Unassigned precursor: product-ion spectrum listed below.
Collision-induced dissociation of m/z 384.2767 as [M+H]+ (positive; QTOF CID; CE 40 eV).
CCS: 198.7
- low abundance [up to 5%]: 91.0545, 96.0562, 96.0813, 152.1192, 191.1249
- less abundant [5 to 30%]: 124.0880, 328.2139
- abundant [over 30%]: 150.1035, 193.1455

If [M+H]+ is correct, the neutral compound is 384.2767 - 1.0073 = 383.2694 Da.
Mass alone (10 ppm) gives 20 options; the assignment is C22H33N5O, error +2.4 ppm, RDBE 9.
MS2 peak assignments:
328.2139 C18H26N5O+, loss of butene (C4H8)
193.1455 C10H17N4+, loss of C12H17NO
150.1035 C8H12N3+, loss of C14H22N2O
124.0880 C6H10N3+, loss of C16H24N2O
Explained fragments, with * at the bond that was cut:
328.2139 *N(Cc1ccccc1)C(=O)CN1CCCC(c2nncn2CC)C1
193.1455 *CN1CCCC(c2nncn2CC)C1
What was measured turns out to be C1CCN(CC(=O)N(Cc2ccccc2)C(C)(C)C)CC1c1nncn1CC, i.e. C22H33N5O.
The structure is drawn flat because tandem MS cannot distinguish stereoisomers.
